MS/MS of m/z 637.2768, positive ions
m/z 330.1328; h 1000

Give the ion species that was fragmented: [2M+Na]+. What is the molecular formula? C17H17N5O. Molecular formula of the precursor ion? C34H34N10NaO2+. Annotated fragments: 330.1328 C17H17N5NaO+. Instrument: Bruker timsTOF Pro 2. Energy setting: 20 eV. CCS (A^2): 255.4.
